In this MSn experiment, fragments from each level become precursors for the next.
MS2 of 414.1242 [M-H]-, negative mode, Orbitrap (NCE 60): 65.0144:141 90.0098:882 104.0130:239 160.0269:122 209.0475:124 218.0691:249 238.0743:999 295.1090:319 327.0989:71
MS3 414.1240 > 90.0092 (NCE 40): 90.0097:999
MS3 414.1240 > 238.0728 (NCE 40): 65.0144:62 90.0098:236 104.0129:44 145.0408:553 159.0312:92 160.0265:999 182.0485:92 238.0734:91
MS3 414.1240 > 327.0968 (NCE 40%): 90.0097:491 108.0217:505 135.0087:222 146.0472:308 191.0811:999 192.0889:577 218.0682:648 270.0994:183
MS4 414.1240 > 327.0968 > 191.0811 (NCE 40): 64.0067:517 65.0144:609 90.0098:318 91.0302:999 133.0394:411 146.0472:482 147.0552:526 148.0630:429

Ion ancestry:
C19H20N5O4S- -(C15H20N2O4S)-> C4N3-
C19H20N5O4S- -(C7H12O3S)-> C12H8N5O-
Formula: C19H21N5O4S
Smiles: N1(c2n[nH]c(NC(=O)c3ccc(S(=O)(=O)CC4CC4)cc3)c2C#N)CCOCC1
